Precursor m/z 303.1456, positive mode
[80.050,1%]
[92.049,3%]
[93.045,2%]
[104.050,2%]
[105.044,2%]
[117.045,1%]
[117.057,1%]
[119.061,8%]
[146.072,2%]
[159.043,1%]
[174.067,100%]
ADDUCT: [M+H]+
FORMULA: C15H18N4O3
RDBE: 9
SMILES: Cn1ncc(C(=O)NC2CCC(C(=O)O)C2)c1-n1cccc1
INSTRUMENT: Bruker timsTOF Pro 2
COLLISION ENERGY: 40 eV
CCS: 167.6
